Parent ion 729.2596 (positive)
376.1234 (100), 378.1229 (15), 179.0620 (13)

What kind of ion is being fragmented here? [2M+Na]+
Neutral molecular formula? C15H23N5OS2
Main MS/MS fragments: 376.1234 C15H23N5NaOS2+, 179.0620 C7H12N2NaS+
Elucidated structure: CCC(CC)c1nnc(NC(=O)N(CC)CCc2nccs2)s1
Instrument: Bruker timsTOF Pro 2
Collision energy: 20 eV
Collision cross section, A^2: 266.3
